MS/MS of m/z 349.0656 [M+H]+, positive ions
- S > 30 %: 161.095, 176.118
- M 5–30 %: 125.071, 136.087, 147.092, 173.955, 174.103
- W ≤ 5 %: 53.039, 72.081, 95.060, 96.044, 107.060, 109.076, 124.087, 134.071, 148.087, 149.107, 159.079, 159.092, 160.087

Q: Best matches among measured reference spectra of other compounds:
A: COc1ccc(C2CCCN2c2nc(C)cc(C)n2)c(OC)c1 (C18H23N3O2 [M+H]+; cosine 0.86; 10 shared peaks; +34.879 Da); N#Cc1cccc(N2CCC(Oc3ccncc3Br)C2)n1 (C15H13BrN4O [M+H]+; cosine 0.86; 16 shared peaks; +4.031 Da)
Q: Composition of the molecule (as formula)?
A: C15H17BrN4O
Q: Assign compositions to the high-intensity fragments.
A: 176.118 C10H14N3+; 174.103 C10H12N3+; 173.955 C5H5BrNO+; 161.095 C9H11N3+; 136.087 C7H10N3+
Q: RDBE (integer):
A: 9
Q: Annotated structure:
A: CCc1cnc(N2CCC(Oc3ccncc3Br)C2)nc1
Q: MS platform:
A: Orbitrap ID-X
Q: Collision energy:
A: 60% (normalized)
